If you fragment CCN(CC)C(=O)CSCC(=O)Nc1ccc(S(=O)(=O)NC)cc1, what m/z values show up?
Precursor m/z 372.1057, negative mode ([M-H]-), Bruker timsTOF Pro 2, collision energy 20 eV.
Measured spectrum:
185.039 999 C7H9N2O2S-
211.019 80 C8H7N2O3S-
257.007 35 C9H9N2O3S2-
265.029 131
299.017 61 C11H11N2O4S2-
338.120 22
372.107 259 C15H22N3O4S2-
